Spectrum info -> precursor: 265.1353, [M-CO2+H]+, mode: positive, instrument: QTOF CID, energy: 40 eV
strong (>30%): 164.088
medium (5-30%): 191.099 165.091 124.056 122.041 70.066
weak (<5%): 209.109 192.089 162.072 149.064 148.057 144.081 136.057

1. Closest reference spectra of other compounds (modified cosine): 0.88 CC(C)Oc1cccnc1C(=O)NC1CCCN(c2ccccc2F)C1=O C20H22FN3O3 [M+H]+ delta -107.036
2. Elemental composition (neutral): C15H17FN2O4
3. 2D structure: CC(C(=O)O)C(=O)NC1CCCN(c2ccccc2F)C1=O
4. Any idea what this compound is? 2-{[1-(2-fluorophenyl)-2-oxopiperidin-3-yl]carbamoyl}-2-methylacetic acid
